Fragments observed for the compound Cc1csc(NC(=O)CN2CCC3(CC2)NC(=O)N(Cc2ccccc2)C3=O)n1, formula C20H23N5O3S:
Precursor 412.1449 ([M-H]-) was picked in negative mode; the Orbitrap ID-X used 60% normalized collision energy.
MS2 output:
**intense (>30%)** 270.1242 242.0927 113.0173 81.0453
**moderate (5-30%)** 201.0662 109.0402 52.0188 41.9981 41.0141
**faint (<5%)** 214.0741 94.0657 71.9908
